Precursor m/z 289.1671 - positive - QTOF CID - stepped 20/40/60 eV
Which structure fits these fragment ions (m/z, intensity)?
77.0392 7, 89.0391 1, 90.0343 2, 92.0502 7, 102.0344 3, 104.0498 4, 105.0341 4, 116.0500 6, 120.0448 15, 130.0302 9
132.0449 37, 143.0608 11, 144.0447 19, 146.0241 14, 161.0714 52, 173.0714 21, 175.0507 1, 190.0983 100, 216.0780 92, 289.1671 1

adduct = [M+H]+
neutral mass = 288.1586
precursor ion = C15H21N4O2+
fragments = 216.0780 C11H10N3O2+; 190.0983 C10H12N3O+; 161.0714 C9H9N2O+
diagnostic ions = 77.0392 = phenyl
formula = C15H20N4O2
rdbe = 8
groups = urea; benzene ring; pyrimidine
smiles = Cn1c(CNC(=O)NC(C)(C)C)nc2ccccc2c1=O
